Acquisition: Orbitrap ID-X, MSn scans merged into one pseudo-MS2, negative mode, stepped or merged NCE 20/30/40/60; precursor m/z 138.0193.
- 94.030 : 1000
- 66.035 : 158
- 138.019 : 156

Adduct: [M-H]-
Candidate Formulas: C4H7F2NS (-1.1 ppm), C6H5NO3 (-2.6 ppm)
Formula: C6H5NO3
Neutral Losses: CO2 (carbon dioxide) to 94.030
Np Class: Amino acids and Peptides; Small peptides
Smiles: O=C(O)c1ncccc1O
Name: 3-HYDROXYPICOLINIC ACID
Reported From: Streptomyces virginiae, Aloe africana
